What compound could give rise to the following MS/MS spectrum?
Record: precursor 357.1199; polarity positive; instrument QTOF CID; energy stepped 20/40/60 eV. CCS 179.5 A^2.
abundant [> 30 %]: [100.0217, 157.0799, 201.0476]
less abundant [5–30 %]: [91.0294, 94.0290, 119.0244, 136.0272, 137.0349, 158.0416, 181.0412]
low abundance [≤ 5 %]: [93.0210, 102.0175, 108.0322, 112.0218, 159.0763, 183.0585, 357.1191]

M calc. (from [M+H]+): 357.1199 - 1.0073 = 356.1126 Da
Of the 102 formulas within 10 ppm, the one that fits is C15H18F2N4O2S (+2.2 ppm, RDBE 8).
Peak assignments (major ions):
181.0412 C8H6FN2O2+, loss of C7H13FN2S
158.0416 C7H6F2NO+, loss of C8H13N3OS
157.0799 C7H13N2S+, loss of C8H6F2N2O2
137.0349 C6H5N2O2+, loss of C9H14F2N2S
136.0272 C6H4N2O2+, loss of C9H15F2N2S
119.0244 C6H3N2O+, loss of C9H16F2N2OS
100.0217 C4H6NS+, loss of C11H13F2N3O2
94.0290 C5H4NO+, loss of C10H15F2N3OS
91.0294 C5H3N2+, loss of C10H16F2N2O2S
Result: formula C15H18F2N4O2S, SMILES c1ccc(NC(=O)N(CC)CCc2nccs2)nc1OCC(F)F
